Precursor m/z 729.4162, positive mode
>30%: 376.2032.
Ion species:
[2M+Na]+
Which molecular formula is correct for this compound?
C18H31N3O2S
What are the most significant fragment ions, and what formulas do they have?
376.2032 C18H31N3NaO2S+
Instrument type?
Bruker timsTOF Pro 2
CE:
stepped 20/40/60 eV
CCS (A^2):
266.8
